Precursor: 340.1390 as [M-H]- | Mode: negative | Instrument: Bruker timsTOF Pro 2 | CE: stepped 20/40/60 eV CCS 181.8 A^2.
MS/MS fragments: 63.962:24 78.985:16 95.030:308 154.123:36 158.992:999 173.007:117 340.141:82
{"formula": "C17H24FNO3S", "name": "N-[2-(4-fluorobenzenesulfonyl)ethyl]-4,4-dimethylcyclohexane-1-carboxamide", "smiles": "CC1(C)CCC(C(=O)NCCS(=O)(=O)c2ccc(F)cc2)CC1"}
